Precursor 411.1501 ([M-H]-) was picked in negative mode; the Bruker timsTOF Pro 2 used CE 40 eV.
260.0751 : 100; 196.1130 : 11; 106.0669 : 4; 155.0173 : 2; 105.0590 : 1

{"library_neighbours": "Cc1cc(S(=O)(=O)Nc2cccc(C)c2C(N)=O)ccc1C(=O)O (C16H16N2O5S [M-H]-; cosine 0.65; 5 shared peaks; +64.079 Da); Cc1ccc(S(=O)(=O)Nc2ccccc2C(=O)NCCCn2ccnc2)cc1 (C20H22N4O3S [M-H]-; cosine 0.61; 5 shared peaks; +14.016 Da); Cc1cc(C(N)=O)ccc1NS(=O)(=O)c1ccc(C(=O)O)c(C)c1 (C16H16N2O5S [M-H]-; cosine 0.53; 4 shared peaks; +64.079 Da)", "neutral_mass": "412.1569", "candidate_formulas": "C21H24N4O3S (+1.1 ppm), C19H29N2O4PS (-2.9 ppm), C14H26F5N2O4P (+5.7 ppm), C11H19F3N10O4 (+7.5 ppm), C18H25ClF4N2O2 (+8.0 ppm); 154 CHNOPSFCl formulas within 10 ppm", "formula": "C21H24N4O3S", "precursor_ion": "C21H23N4O3S-", "fragments": "260.0751 C14H14NO2S-, 106.0669 C7H8N-", "smiles": "Cc1ccc(N(CCC(=O)Nc2cnn(C)c2)S(=O)(=O)c2ccc(C)cc2)cc1"}
